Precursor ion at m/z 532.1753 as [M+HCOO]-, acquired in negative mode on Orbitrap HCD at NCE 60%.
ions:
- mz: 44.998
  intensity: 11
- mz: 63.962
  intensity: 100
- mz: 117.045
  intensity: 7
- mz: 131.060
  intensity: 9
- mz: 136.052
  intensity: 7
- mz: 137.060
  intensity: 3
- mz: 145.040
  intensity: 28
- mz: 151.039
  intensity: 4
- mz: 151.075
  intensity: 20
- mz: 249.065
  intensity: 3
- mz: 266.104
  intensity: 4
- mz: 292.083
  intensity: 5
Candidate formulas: C25H27F6NS (+0.5 ppm), C22H27Cl2N9 (+0.9 ppm), C24H29N3O6S (-1.3 ppm), C25H25ClF3N5 (+4.2 ppm); 144 CHNOPSFCl formulas within 5 ppm. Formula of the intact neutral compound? C24H29N3O6S. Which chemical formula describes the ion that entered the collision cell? C25H30N3O8S-. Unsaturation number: 12. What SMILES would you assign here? COc1cc(CS(=O)(=O)c2nc3ccccc3n2CC(=O)N2CC(C)OC(C)C2)cc(OC)c1.
